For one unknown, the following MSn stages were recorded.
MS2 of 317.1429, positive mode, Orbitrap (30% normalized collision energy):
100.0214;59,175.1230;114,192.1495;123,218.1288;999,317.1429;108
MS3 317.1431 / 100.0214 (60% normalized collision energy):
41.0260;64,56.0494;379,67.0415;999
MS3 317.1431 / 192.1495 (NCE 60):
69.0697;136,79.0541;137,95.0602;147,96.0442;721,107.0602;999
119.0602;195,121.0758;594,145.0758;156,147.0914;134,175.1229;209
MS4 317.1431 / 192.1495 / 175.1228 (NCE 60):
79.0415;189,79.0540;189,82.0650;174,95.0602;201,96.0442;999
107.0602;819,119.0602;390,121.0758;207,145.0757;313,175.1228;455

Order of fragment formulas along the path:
C16H21N4OS+, minus C12H15N3O gives C4H6NS+
C16H21N4OS+, minus C5H3NOS gives C11H18N3+, minus H3N gives C11H15N2+
Question: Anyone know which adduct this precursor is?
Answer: [M+H]+
Question: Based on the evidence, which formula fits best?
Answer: C16H20N4OS
Question: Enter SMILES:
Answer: O=C(NCC1CCN(c2ccccn2)CC1)Nc1cccs1
